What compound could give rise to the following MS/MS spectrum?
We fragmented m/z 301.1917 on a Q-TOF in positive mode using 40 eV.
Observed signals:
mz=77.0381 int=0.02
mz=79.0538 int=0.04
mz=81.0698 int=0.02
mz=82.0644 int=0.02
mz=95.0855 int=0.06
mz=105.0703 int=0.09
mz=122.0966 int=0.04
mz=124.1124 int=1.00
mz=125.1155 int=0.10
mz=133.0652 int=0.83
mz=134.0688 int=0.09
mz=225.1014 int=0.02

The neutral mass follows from [M+H]+ as 301.1917 - 1.0073 = 300.1844 Da.
Elemental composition C18H24N2O2 (+2.2 ppm, RDBE 8), picked from 17 formulas within 10 ppm.
Going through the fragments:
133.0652 C9H9O+, loss of C9H16N2O
124.1124 C8H14N+, loss of C10H11NO2
122.0966 C8H12N+, loss of C10H13NO2
105.0703 C8H9+, loss of C10H16N2O2
95.0855 C7H11+, loss of C11H14N2O2
79.0538 C6H7+, loss of C12H18N2O2
Bond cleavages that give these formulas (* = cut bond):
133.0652 *Cc1cccc2c1OCC2
124.1124 *C12CCCCC1NCC2
122.0966 *C12CCCCC1NCC2
Taken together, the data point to O=C(NCc1cccc2c1OCC2)C12CCCCC1NCC2 (C18H24N2O2).
